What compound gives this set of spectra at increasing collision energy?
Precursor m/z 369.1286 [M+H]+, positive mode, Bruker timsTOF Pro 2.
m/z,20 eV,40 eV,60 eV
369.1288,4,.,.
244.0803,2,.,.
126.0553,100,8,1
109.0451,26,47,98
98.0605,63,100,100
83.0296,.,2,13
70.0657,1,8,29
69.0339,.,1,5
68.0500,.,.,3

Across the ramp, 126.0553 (C6H8NO2+) is the base peak at the low end and 98.0605 (C5H8NO+) at the high end.
Fragments	126.0553 C6H8NO2+, 109.0451 C7H6F+, 98.0605 C5H8NO+, 70.0657 C4H8N+
Formula	C17H21FN2O4S
Smiles	C1CC(=O)N(CC(=O)N(Cc2ccccc2F)C2CCS(=O)(=O)C2)C1
